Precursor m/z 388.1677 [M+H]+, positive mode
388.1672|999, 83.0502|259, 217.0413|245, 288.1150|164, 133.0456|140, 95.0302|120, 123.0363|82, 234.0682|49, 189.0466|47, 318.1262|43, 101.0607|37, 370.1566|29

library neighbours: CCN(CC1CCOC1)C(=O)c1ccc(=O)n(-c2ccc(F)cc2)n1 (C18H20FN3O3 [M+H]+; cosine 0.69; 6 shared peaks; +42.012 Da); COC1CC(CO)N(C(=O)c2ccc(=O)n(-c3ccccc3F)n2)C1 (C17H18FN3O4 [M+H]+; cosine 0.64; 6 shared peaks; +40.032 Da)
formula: C20H22FN3O4
fragments: 288.1150 C15H15FN3O2+; 234.0682 C11H9FN3O2+; 217.0413 C11H6FN2O2+; 95.0302 C6H4F+; 83.0502 C5H7O+
smiles: CCC1CN(C(=O)c2ccc(=O)n(-c3ccc(F)cc3)n2)CC2(CCOC2)O1
instrument: Bruker timsTOF Pro 2
collision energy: stepped 20/40/60 eV
ccs: 191.9
